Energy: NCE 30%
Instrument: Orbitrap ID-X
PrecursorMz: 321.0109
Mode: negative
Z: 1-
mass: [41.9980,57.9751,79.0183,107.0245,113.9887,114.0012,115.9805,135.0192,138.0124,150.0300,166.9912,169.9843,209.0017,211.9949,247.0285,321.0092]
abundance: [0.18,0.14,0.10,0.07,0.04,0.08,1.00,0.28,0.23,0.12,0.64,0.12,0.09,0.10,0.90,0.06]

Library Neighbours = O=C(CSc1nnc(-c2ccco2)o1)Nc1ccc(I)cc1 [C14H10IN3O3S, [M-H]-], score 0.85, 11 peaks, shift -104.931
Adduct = [M-H]-
Formula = C12H10N4O3S2
Precursor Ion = C12H9N4O3S2-
Fragments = 166.9912 C6H3N2O2S-, 135.0192 C6H3N2O2-, 41.9980 CNO-
Smiles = o1cccc1-c1nnc(SCC(=O)Nc2nc(C)cs2)o1
